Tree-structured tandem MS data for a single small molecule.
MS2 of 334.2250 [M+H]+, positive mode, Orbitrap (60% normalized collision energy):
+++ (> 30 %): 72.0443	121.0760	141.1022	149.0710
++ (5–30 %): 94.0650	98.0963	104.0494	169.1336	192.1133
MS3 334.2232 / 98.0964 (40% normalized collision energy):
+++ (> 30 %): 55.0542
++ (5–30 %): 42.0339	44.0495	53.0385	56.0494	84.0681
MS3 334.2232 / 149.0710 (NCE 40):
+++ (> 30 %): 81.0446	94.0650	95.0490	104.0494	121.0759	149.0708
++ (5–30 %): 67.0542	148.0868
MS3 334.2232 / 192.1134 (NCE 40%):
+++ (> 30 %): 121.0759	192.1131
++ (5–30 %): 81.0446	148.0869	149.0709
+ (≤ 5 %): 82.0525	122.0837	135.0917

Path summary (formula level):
C17H28N5O2+, minus C11H16N4O2 gives C6H12N+
C17H28N5O2+, minus C9H19N3O gives C8H9N2O+
C17H28N5O2+, minus C7H14N2O gives C10H14N3O+
{"formula": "C17H27N5O2", "smiles": "CN(C)C(=O)N1CCN(C(=O)C2CCn3cncc3C2)C(C)(C)C1"}
